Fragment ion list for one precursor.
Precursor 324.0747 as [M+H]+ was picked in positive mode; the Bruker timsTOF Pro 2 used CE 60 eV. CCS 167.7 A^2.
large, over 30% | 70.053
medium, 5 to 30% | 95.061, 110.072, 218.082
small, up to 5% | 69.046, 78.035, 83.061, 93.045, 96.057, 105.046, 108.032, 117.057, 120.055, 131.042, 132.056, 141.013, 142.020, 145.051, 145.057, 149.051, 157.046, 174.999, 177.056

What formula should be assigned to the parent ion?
C10H13F3N5O2S+
Label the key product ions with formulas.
110.072 C5H8N3+, 83.061 C4H7N2+
Any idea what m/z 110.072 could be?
C5H8N3+
Chemical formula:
C10H12F3N5O2S
Substructures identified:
aniline nitrogen, sulfonamide, pyrazole, trifluoromethyl
Identify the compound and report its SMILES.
Cc1n[nH]c(C)c1NS(=O)(=O)c1cn(C)nc1C(F)(F)F
